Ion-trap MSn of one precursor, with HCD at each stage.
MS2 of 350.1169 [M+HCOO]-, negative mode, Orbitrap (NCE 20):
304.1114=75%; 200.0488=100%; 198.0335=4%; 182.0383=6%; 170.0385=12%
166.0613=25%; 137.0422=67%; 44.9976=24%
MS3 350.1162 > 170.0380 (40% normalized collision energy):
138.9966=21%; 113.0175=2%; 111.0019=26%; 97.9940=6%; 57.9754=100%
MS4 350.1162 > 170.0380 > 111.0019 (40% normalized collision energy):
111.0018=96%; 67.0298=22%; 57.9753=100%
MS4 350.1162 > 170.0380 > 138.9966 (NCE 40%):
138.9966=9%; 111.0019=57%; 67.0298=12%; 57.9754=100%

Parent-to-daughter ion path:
C16H20N3O4S- -(C10H12O3)-> C6H8N3OS- -(C2H5NO)-> C4H3N2S-
C16H20N3O4S- -(C10H12O3)-> C6H8N3OS- -(CH5N)-> C5H3N2OS-
Best-fit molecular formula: C15H19N3O2S
Write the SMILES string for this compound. CNC(=O)Cn1c(CO)cnc1SCc1ccccc1C
